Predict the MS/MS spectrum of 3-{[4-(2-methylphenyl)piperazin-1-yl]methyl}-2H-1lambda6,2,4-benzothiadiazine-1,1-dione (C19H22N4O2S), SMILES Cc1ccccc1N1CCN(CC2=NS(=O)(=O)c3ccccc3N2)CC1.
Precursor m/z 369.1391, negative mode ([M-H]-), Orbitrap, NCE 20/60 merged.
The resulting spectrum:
{"data": [[41.9981, 22], [107.0372, 57], [117.0453, 37, "C7H5N2-"], [122.0065, 20, "C6H4NS-"], [130.0531, 142, "C8H6N2-"], [132.0324, 25], [194.0149, 497, "C8H6N2O2S-"], [195.0227, 63, "C8H7N2O2S-"], [222.0337, 37, "C9H8N3O2S-"], [369.1389, 999, "C19H21N4O2S-"]]}
